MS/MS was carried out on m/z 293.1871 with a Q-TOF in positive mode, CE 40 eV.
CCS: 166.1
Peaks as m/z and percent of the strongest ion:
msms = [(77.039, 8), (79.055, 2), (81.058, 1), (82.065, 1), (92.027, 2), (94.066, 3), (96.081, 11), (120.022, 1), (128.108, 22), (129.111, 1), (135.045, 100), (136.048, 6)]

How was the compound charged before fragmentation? [M+H]+
Which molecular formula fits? C16H24N2O3
Molecular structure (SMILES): C1C(OC)CC(CN(C)C(=O)c2ccccc2OC)N1C
Title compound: 2-methoxy-N-{[(2S,4S)-4-methoxy-1-methylpyrrolidin-2-yl]methyl}-N-methylbenzamide
